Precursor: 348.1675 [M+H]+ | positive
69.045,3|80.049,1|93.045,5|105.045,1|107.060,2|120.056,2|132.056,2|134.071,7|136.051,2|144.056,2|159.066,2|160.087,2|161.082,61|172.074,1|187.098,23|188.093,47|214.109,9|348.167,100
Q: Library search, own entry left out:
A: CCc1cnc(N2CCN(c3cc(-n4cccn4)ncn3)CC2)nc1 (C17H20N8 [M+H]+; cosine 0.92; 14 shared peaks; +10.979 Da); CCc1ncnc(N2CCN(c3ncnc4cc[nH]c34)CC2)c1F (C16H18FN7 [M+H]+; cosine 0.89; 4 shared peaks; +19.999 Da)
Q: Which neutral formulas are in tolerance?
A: C11H24F3N5O2S (-0.2 ppm), C9H27ClN7O3P (+0.2 ppm), C17H17N9 (-1.3 ppm), C15H29Cl2F2NO (+2.3 ppm), C16H29NO3S2 (+3.9 ppm); 24 CHNOPSFCl formulas within 5 ppm
Q: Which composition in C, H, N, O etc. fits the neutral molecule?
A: C17H17N9
Q: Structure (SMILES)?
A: c1cnn(-c2cc(N3CCN(c4nccn5nccc45)CC3)ncn2)c1
Q: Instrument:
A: Orbitrap ID-X
Q: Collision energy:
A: stepped or merged NCE 20/45/60
